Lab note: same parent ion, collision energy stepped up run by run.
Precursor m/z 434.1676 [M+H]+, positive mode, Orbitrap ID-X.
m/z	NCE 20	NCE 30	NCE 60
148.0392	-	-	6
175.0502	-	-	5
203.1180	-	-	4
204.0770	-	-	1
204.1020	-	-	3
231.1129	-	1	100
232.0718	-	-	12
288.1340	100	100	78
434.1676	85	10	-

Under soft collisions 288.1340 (C15H18N3O3+) leads; under hard collisions 231.1129 (C13H15N2O2+) leads.
fragments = 288.1340 C15H18N3O3+, 232.0718 C11H10N3O3+, 231.1129 C13H15N2O2+
formula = C22H22F3N3O3
smiles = Cn1c2c(c(=O)n(C)c1=O)C(c1ccc(C(F)(F)F)cc1)C1=C(CC(C)(C)CC1=O)N2
